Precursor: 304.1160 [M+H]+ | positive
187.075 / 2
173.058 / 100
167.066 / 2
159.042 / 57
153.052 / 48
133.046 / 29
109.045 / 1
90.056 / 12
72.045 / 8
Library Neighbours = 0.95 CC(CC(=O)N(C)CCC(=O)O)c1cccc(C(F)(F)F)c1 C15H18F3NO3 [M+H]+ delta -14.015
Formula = C14H16F3NO3
Precursor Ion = C14H17F3NO3+
Fragments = 173.058 C9H8F3+; 159.042 C8H6F3+; 90.056 C3H8NO2+; 72.045 C3H6NO+
Rdbe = 6
Smiles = CC(CC(=O)NCCC(=O)O)c1ccc(C(F)(F)F)cc1
Instrument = Bruker timsTOF Pro 2
Collision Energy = 40 eV
Ccs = 162.3
